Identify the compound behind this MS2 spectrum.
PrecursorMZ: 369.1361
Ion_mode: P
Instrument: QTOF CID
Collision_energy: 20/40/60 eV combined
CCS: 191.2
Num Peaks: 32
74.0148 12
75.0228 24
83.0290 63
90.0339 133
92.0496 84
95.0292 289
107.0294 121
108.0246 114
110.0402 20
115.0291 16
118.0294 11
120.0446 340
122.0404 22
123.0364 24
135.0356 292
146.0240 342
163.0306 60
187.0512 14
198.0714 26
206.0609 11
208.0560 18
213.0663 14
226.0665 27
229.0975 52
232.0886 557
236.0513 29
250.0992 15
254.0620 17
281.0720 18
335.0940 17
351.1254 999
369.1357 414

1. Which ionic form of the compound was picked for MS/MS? [M+H]+
2. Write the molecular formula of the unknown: C19H17FN4O3
3. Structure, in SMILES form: CC(C)c1nc(C(=O)Nc2ccccc2C(=O)O)nn1-c1cccc(F)c1
